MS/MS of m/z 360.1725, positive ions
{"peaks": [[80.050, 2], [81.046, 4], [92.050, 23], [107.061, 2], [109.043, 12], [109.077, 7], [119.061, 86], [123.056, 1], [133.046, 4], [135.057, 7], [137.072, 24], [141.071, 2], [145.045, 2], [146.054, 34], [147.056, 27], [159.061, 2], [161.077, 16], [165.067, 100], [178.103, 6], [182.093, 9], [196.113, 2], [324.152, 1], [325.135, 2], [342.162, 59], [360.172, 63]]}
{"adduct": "[M+H]+", "neutral_mass": "359.1645", "candidate_formulas": "C19H22FN3O3 (+2.0 ppm), C11H29N5O4S2 (-2.4 ppm), C18H27ClFNO3 (-3.1 ppm), C14H25N5O4S (+7.0 ppm); 66 CHNOPSFCl formulas within 10 ppm", "formula": "C19H22FN3O3", "fragments": "342.162 C19H21FN3O2+; 178.103 C11H13FN+; 161.077 C11H10F+; 133.046 C9H6F+", "groups": "amide; alcohol; benzene ring; pyrazole; aryl fluoride", "smiles": "O=C(NC1CC(O)(Cc2cccc(F)c2)C1)c1c[nH]nc1C1CCOC1", "instrument": "Bruker timsTOF Pro 2", "collision_energy": "20/40/60 eV combined", "ccs": "189.5"}
